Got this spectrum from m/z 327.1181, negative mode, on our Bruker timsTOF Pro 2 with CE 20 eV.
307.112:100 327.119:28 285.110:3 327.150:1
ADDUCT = [M-H]-
FORMULA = C15H21FN2O3S
PRECURSOR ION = C15H20FN2O3S-
SMILES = CC(=O)Nc1cc(S(=O)(=O)NCC2(C)CCCC2)ccc1F
